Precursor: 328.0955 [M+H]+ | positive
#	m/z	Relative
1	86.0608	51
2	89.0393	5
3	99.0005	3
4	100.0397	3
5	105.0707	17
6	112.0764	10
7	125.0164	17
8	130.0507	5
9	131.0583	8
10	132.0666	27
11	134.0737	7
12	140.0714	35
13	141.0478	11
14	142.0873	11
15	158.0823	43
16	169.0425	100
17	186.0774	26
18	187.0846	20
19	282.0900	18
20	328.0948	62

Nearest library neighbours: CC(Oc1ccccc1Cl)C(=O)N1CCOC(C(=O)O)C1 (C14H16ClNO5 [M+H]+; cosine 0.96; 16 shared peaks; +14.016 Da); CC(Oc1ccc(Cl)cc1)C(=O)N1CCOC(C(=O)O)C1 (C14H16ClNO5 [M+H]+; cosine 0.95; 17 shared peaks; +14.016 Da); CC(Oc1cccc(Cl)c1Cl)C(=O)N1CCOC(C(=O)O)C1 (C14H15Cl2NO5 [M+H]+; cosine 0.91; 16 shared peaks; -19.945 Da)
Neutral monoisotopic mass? 327.0874
What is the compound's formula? C15H18ClNO5
Give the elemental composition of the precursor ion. C15H19ClNO5+
Structurally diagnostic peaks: 125.0164 = chlorobenzyl
SMILES: Cc1ccc(Cl)c(OC(C)C(=O)N2CCOC(C(=O)O)C2)c1
What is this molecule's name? 4-[2-(2-chloro-5-methylphenoxy)propanoyl]morpholine-2-carboxylic acid
Instrument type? Bruker timsTOF Pro 2
Which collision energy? 20/40/60 eV combined
Collision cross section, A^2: 170.8
